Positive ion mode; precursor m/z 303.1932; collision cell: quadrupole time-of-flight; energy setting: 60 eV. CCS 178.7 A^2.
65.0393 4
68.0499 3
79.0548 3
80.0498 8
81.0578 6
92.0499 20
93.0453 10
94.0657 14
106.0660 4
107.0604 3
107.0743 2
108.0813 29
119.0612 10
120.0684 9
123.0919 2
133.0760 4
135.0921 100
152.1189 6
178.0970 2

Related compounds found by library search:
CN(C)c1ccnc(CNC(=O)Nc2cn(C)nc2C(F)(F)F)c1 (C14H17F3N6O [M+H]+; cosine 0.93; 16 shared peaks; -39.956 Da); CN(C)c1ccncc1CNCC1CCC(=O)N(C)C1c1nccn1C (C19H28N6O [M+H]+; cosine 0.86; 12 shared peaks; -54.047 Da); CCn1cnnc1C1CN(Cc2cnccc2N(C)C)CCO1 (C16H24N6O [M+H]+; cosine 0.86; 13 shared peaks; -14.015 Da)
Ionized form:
[M+H]+
Neutral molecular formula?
C15H22N6O
What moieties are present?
urea, pyridine, pyrazole
Propose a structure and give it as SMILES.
CCc1nn(C)cc1NC(=O)NCc1cc(N(C)C)ccn1
Name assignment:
1-{[4-(dimethylamino)pyridin-2-yl]methyl}-3-(3-ethyl-1-methyl-1H-pyrazol-4-yl)urea
